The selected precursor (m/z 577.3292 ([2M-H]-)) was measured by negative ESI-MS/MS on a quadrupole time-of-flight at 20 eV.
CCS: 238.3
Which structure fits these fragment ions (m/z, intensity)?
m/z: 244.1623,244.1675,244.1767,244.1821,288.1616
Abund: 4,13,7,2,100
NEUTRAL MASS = 289.1678
FORMULA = C17H23NO3
SMILES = CC(CC(=O)NC1CCCCC1)(C(=O)O)c1ccccc1
